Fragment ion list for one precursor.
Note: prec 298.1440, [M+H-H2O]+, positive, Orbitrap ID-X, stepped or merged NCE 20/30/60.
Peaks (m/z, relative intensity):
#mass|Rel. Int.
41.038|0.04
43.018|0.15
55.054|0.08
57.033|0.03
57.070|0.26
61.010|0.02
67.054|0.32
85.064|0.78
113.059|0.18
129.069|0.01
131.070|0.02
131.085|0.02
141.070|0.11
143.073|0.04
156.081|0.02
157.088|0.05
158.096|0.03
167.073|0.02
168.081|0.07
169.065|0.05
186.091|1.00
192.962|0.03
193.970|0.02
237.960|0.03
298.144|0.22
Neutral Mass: 315.1471
Fragments: 186.091 C12H12NO+, 85.064 C5H9O+, 67.054 C5H7+
Formula: C18H21NO4
Smiles: O=C(NCC(O)c1ccc(-c2ccco2)cc1)C1CCOCC1
